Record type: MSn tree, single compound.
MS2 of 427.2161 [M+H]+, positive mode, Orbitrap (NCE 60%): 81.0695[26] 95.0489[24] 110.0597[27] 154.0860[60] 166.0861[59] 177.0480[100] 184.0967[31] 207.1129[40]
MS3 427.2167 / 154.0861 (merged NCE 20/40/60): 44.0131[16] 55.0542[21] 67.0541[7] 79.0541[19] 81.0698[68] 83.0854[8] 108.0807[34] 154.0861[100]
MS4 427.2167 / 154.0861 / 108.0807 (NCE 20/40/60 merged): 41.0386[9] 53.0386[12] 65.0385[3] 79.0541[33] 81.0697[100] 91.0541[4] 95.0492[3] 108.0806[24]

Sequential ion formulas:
C23H31N4O2S+, minus C15H19N3S gives C8H12NO2+, minus CH2O2 gives C7H10N+
{"formula": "C23H30N4O2S", "class": "Piperazines", "smiles": "O=C1C2CCCCC2C(=O)N1CCCCN1CCN(c2nsc3ccccc23)CC1", "name": "Perospirone"}
